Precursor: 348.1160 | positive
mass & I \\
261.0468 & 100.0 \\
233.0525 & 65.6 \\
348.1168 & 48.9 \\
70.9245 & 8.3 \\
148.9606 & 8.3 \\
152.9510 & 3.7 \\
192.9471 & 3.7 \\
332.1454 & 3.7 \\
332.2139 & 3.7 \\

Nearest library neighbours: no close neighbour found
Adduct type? [M+H]+
Formulas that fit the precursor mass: C17H15F2N3O3 (+1.7 ppm), C15H17F4N3S (+2.3 ppm), C16H23Cl2NO3 (+9.3 ppm); 82 CHNOPSFCl formulas within 10 ppm
Elemental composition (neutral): C17H15F2N3O3
Fragment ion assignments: 261.0468 C13H7F2N2O2+; 233.0525 C12H7F2N2O+
Double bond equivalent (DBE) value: 11
Output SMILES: O=C(Nc1cccc(C(=O)N2CCOCC2)c1)c1ncc(F)cc1F
Instrument: Bruker timsTOF Pro 2
Collision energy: 20 eV
Collision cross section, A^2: 195.1
